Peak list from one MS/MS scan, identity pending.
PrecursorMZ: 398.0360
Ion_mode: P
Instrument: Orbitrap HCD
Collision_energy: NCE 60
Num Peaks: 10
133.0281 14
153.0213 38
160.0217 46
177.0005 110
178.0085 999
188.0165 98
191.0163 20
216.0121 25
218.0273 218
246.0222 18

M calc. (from [M+H]+): 398.0360 - 1.0073 = 397.0287 Da
Of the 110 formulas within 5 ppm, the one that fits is C19H12ClN3O3S (-0.2 ppm, RDBE 15).
Main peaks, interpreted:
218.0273 C11H8NO2S+, loss of C8H5ClN2O
188.0165 C10H6NOS+, loss of C9H7ClN2O2
160.0217 C9H6NS+, loss of C10H7ClN2O3
153.0213 C7H6ClN2+, loss of C12H7NO3S
Assigned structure Clc1ccccc1-c1noc(Cc2nc(-c3ccc4c(c3)OCO4)cs2)n1; molecular formula C19H12ClN3O3S.
